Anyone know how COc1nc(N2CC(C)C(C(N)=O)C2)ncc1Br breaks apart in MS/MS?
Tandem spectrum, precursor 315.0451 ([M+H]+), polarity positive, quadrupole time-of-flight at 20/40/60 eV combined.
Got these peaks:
mz:
80.0376, 151.0873, 186.9504, 215.9778, 227.9781, 239.9769, 253.9931, 255.0009, 268.0081, 270.0240, 280.0088, 282.9956, 298.0191, 315.0450
norm. int.:
4, 10, 26, 9, 6, 9, 5, 7, 2, 29, 15, 3, 100, 82
